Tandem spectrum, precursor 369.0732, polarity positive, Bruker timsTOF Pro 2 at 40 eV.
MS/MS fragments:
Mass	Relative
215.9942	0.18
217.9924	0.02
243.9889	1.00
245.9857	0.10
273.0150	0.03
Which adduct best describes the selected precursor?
[M+H-NH3]+
Which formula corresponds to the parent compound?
C19H19N3O2S2
Which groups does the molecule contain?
amide; benzene ring; thiophene; thiazole
Structure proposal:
NC(=O)CN(C(=O)c1ccc(-c2nc3ccccc3s2)s1)C1CCCC1
